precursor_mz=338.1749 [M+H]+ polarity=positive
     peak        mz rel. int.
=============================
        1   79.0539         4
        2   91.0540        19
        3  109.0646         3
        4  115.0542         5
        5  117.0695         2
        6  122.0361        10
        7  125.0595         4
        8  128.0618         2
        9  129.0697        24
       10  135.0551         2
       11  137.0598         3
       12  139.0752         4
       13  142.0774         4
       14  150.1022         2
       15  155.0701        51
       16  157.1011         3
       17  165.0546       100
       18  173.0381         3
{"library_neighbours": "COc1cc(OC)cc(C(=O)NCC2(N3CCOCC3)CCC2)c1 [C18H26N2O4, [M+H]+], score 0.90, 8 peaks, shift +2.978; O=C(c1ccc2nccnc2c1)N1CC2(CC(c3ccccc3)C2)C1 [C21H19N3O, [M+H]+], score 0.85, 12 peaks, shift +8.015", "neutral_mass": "337.1678", "formula": "C21H23NO3", "fragments": "165.0546 C9H9O3+; 129.0697 C10H9+; 122.0361 C7H6O2+; 115.0542 C9H7+; 91.0540 C7H7+", "smiles": "COc1cc(OC)cc(C(=O)N2CC3(CC(c4ccccc4)C3)C2)c1", "instrument": "Orbitrap ID-X", "collision_energy": "45% (normalized)"}
